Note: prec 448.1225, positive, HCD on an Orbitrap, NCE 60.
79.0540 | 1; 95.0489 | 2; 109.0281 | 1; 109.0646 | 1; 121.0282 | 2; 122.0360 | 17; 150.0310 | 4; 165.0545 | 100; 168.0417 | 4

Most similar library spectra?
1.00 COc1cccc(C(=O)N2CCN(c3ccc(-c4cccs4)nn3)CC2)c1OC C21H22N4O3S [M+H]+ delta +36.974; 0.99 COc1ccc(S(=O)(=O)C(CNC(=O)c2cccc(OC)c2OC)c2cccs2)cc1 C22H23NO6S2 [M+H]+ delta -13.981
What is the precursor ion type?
[M+H]+
Candidate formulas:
C22H22FNO6S (+0.1 ppm), C15H22FN7O4S2 (-1.5 ppm), C19H19F5N3O2P (+3.8 ppm); 138 CHNOPSFCl formulas within 5 ppm
Formula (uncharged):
C22H22FNO6S
Assign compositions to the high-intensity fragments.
165.0545 C9H9O3+; 150.0310 C8H6O3+; 122.0360 C7H6O2+
Structure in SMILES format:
COc1cccc(C(=O)NCC(c2ccco2)S(=O)(=O)c2ccc(F)c(C)c2)c1OC
